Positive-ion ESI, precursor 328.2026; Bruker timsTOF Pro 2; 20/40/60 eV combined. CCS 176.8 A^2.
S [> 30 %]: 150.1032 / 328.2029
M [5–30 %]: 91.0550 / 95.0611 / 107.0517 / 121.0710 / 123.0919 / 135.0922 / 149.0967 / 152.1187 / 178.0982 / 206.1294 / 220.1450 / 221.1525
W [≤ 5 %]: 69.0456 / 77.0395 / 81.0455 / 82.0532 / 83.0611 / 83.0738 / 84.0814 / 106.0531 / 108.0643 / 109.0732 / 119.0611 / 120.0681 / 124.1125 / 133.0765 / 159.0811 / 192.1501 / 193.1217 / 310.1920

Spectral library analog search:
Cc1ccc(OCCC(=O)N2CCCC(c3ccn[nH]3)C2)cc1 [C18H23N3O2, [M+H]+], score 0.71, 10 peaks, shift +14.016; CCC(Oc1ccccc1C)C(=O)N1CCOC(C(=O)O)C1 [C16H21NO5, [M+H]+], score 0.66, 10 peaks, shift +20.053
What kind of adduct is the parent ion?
[M+H]+
Formula:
C19H25N3O2
Which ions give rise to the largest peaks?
220.1450 C12H18N3O+; 206.1294 C11H16N3O+; 152.1187 C8H14N3+; 150.1032 C8H12N3+; 95.0611 C5H7N2+
Canonical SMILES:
CCC(Oc1ccccc1C)C(=O)N1CCCC(c2ncc[nH]2)C1
